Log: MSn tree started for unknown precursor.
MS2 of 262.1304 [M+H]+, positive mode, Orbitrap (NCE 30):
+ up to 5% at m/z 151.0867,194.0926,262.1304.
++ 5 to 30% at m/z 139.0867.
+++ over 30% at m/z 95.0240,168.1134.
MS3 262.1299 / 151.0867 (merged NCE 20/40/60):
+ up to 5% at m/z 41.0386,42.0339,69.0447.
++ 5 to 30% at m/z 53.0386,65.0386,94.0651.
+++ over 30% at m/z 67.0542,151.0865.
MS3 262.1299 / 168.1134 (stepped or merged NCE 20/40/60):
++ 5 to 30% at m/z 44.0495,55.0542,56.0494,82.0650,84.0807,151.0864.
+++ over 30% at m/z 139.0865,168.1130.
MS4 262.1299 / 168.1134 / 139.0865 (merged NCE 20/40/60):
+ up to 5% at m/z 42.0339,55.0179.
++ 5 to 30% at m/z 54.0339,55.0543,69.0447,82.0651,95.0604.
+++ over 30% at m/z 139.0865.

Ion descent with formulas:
C12H16N5O2+, minus C4H5N3O gives C8H11N2O+
C12H16N5O2+, minus C4H2N2O gives C8H14N3O+, minus CH3N gives C7H11N2O+
Formula: C12H15N5O2
Smiles: Cc1noc(C2CCCN(C(=O)c3cn[nH]c3)C2)n1
